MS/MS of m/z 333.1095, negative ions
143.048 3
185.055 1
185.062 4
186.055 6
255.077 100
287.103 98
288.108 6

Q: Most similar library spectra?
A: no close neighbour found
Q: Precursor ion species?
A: [M+HCOO]-
Q: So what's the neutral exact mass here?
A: 288.1110
Q: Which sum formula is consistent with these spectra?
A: C15H16N2O4
Q: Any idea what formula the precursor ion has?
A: C16H17N2O6-
Q: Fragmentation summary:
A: 287.103 C15H15N2O4-, 255.077 C14H11N2O3-, 186.055 C11H8NO2-
Q: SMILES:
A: COCC(NC(=O)c1cccc(-c2ccoc2)c1)C(N)=O
Q: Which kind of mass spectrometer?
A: Bruker timsTOF Pro 2
Q: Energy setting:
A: 20/40/60 eV combined
Q: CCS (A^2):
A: 176.6
